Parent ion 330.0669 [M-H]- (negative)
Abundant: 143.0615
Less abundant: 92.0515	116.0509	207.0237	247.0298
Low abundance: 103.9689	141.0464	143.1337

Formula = C14H13N5O3S
Fragments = 207.0237 C9H7N2O2S-, 143.0615 C9H7N2-
Smiles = O=S(=O)(Nc1noc(C2CC2)n1)c1cnn(-c2ccccc2)c1
Instrument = Bruker timsTOF Pro 2
Collision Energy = 40 eV
Ccs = 180.2
